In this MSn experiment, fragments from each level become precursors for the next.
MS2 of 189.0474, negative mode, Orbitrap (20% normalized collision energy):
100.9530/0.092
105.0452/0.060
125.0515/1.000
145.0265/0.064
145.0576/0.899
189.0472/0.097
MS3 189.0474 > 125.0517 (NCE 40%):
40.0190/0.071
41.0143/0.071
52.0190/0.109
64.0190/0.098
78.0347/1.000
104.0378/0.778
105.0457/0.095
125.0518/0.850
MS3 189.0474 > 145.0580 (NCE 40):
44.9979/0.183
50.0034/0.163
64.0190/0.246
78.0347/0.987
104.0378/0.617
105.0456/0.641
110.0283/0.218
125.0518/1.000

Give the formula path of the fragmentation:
C7H7F2N2O2- -(CHFO2)-> C6H6FN2-
C7H7F2N2O2- -(CO2)-> C6H7F2N2-
Precursor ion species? [M-H]-
Proposed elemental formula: C7H8F2N2O2
Structure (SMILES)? Cc1cc(C(F)F)nn1CC(=O)O
